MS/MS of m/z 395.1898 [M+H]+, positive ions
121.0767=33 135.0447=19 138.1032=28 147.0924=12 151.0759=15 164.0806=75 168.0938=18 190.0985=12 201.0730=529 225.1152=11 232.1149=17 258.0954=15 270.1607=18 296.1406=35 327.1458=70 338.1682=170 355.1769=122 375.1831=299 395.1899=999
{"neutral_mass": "394.1816", "formula": "C19H24F2N4O3", "fragments": "375.1831 C19H24FN4O3+; 355.1769 C19H23N4O3+; 201.0730 C10H11F2O2+", "neutral_losses": "FH (hydrogen fluoride) to 375.1831", "rdbe": "9", "smiles": "CCOc1cc(CN(C)C(=O)NC2CCc3[nH]ncc3C2)ccc1OC(F)F", "instrument": "Bruker timsTOF Pro 2", "collision_energy": "20 eV", "ccs": "180.1"}
